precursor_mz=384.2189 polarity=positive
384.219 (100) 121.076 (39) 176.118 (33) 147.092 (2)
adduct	[M+H]+
formula	C21H26FN5O
groups	amide, tertiary amine, aniline nitrogen, benzene ring, pyridine, piperazine, aryl fluoride
smiles	CN1CCCN(C(=O)CN2CCN(c3ccccn3)CC2)c2ccc(F)cc21
instrument	Orbitrap ID-X
collision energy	20% (normalized)
